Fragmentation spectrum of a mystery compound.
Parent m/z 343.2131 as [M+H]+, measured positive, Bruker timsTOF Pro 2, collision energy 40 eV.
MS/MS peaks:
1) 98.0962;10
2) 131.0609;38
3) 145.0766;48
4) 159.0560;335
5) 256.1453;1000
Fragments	256.1453 C15H18N3O+; 159.0560 C9H7N2O+; 131.0609 C8H7N2+
Formula	C19H26N4O2
Rdbe	9
Groups	amide, tertiary amine, benzene ring, piperidine, morpholine, imidazole
Smiles	Cc1nc2cc(C(=O)N3CCCCC3CN3CCOCC3)ccc2[nH]1
